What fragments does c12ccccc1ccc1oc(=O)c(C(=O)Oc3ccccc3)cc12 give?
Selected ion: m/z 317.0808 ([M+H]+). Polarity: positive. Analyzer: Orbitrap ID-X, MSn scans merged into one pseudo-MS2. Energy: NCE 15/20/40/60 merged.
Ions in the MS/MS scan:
# tall (over 30%)
139.0541,223.0390,241.0497
# medium (5 to 30%)
89.0384,113.0384,151.0541,195.0439
# short (up to 5%)
63.0228,65.0385,87.0228,150.0463,169.0647
